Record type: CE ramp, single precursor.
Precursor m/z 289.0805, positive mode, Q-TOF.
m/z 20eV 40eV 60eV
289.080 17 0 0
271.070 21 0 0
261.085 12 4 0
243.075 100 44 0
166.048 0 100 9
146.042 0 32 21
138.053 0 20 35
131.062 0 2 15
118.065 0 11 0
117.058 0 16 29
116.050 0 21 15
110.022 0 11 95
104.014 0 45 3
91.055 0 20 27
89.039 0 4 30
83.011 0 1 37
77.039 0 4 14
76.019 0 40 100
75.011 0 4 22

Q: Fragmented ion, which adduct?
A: [M+H]+
Q: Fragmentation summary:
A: 271.070 C12H10F3N2O2+, 261.085 C11H12F3N2O2+, 243.075 C11H10F3N2O+, 166.048 C6H7F3NO+, 138.053 C5H7F3N+, 110.022 C3H3F3N+, 104.014 C6H2NO+, 83.011 C2H2F3+
Q: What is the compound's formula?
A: C12H11F3N2O3
Q: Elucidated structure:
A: C=CCN(CC(F)(F)F)C(=O)c1ccnc(C(=O)O)c1
